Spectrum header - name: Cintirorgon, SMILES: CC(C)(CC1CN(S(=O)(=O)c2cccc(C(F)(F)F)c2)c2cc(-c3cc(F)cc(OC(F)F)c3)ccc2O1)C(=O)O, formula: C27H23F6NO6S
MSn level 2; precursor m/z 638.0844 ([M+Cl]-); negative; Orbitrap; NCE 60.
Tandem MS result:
strong (>30%): 145.0269 [C7H4F3-] 208.9888 [C7H4F3O2S-]
medium (5-30%): 189.0166 161.0220 [C7H4F3O-]
